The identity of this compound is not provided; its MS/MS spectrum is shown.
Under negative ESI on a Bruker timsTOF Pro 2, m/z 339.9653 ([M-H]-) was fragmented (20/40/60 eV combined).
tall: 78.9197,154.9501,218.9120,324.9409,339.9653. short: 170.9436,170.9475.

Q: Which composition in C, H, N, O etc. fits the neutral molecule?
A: C13H12BrNO3S
Q: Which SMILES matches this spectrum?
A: c1cc(S(=O)(=O)Nc2ccc(OC)cc2)ccc1Br
